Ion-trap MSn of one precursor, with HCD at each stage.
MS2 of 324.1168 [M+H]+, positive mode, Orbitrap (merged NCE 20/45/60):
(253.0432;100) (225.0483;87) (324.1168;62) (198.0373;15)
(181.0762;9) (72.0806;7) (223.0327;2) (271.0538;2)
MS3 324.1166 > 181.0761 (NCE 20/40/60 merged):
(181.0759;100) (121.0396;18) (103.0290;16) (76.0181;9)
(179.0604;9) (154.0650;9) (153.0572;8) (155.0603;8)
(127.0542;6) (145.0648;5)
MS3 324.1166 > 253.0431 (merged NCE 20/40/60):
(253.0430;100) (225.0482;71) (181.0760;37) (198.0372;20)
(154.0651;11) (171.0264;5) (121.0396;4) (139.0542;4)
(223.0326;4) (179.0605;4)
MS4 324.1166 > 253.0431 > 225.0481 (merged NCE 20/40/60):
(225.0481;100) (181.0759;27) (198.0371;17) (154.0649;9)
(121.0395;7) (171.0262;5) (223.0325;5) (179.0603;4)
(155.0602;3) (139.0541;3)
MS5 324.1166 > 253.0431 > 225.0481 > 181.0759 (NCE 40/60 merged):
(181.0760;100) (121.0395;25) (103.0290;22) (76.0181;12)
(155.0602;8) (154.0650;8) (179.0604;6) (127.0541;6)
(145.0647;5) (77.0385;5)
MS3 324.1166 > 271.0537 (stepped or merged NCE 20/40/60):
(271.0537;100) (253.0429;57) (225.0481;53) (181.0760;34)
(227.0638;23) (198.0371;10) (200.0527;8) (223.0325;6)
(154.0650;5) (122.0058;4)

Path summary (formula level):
C18H18N3OS+ -(C4H9N)-> C14H9N2OS+ -(CO)-> C13H9N2S+ -(CS)-> C12H9N2+
Q: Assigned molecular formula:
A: C18H17N3OS
Q: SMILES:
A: Nc1c(C(=O)N2CCCC2)sc2nc(-c3ccccc3)ccc12
